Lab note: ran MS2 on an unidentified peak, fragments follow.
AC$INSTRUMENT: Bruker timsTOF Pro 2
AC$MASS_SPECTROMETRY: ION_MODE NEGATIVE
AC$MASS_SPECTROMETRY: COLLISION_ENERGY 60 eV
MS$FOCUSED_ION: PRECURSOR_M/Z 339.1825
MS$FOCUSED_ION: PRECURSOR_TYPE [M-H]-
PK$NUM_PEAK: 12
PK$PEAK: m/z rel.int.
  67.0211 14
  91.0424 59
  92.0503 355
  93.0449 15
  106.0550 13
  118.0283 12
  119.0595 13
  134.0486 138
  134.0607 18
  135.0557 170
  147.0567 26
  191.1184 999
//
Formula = C19H24N4O2
Smiles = CC(C)(C)NC(=O)c1cccc(NC(=O)C2CCn3cncc3C2)c1
